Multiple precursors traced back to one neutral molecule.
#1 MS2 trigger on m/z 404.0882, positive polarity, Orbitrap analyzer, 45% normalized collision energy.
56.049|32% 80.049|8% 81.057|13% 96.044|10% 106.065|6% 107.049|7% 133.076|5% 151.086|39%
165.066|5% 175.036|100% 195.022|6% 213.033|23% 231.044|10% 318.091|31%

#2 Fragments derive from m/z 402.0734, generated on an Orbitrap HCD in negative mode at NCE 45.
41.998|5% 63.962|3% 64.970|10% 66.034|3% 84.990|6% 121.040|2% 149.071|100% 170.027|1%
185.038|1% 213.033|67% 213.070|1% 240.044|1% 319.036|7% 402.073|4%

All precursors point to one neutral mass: 403.0809 from 404.0882 as [M+H]+; 403.0807 from 402.0734 as [M-H]-.
FORMULA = C16H16F3N3O4S
FRAGMENTS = from the [M+H]+ precursor, 318.091 C15H16N3O3S+; 213.033 C8H9N2O3S+; 175.036 C8H6F3O+; 151.086 C8H11N2O+; 56.049 C3H6N+
SMILES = O=S(=O)(NCc1ccc(OC(F)(F)F)cc1)c1cc2n(c1)CCCNC2=O
NAME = 1-OXO-N-{[4-(TRIFLUOROMETHOXY)PHENYL]METHYL}-1H,2H,3H,4H,5H-PYRROLO[1,2-A][1,4]DIAZEPINE-8-SULFONAMIDE
